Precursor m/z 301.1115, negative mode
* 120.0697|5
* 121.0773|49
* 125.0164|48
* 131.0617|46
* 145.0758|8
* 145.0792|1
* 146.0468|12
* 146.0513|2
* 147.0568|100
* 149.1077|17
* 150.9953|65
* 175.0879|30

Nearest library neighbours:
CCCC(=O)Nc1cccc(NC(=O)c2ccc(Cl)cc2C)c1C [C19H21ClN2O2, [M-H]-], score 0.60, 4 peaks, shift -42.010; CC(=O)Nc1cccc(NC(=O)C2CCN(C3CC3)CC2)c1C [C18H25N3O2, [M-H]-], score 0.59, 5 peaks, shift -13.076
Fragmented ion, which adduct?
[M-H]-
Possible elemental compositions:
C17H19ClN2O (+0.6 ppm), C11H20F2O7 (+3.5 ppm), C12H25ClFO3P (-8.6 ppm), C10H13F3N8 (-9.1 ppm); 43 CHNOPSFCl formulas within 10 ppm
What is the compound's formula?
C17H19ClN2O
Fragment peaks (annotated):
175.0879 C10H11N2O-, 150.9953 C8H4ClO-, 149.1077 C9H13N2-, 147.0568 C8H7N2O-, 146.0468 C8H6N2O-, 131.0617 C8H7N2-, 125.0164 C7H6Cl-, 121.0773 C7H9N2-
Detected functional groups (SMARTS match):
amide, aniline nitrogen, benzene ring, aryl chloride
Output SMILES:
CCNc1cc(C)ccc1NC(=O)Cc1ccc(Cl)cc1
Which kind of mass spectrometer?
Bruker timsTOF Pro 2
Energy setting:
40 eV
Collision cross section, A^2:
177.4
